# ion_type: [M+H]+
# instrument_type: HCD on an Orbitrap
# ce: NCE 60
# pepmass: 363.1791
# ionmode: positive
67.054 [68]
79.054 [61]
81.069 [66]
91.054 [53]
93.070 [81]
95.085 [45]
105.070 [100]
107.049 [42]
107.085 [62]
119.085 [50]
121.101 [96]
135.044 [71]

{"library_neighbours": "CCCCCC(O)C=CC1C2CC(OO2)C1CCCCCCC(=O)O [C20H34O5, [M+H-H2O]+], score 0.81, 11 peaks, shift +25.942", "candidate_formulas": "C13H23FN6O5 (+1.2 ppm), C10H28Cl2N8O2 (+1.6 ppm), C14H19FN10O (-2.5 ppm), C20H26O6 (-3.1 ppm), C16H23ClN8 (-4.4 ppm); 34 CHNOPSFCl formulas within 5 ppm", "formula": "C20H26O6", "precursor_ion": "C20H27O6+", "fragments": "135.044 C8H7O2+, 121.101 C9H13+, 105.070 C8H9+, 93.070 C7H9+, 67.054 C5H7+", "class": "Prenol lipids", "groups": "lactone, ketone, alcohol", "smiles": "C=C1C(=O)C23CC1CC(O)C2C12COC(O)C1C(C)(C)CCC2OC3=O", "name": "Nodosin", "main_family": "Lamiaceae"}
